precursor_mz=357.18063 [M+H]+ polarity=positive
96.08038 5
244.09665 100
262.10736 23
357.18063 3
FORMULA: C20H24N2O4
PRECURSOR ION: C20H25N2O4+
CLASS: Benzenoids > Benzene and substituted derivatives > Benzoic acids and derivatives
GROUPS: amide, imide, benzene ring
SMILES: O=C1CCCCCN1C(=O)c1cccc(C(=O)N2CCCCCC2=O)c1
INSTRUMENT: Orbitrap ID-X
COLLISION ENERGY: 20% (normalized)
